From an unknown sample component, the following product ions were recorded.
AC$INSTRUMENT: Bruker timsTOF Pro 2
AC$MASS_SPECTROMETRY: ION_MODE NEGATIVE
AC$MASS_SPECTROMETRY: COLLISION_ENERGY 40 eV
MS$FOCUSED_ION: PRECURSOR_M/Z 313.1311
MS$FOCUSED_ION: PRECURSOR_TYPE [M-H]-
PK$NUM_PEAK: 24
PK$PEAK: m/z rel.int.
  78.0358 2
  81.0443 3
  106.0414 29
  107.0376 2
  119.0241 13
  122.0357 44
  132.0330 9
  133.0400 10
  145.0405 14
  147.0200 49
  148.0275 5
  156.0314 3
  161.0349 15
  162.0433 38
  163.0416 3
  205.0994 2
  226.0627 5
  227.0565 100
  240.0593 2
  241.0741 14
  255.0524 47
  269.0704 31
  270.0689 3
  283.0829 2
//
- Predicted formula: C16H18N4O3
- What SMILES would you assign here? CCCOc1ccc(-c2noc(-c3cc(C)[nH]n3)n2)cc1OC
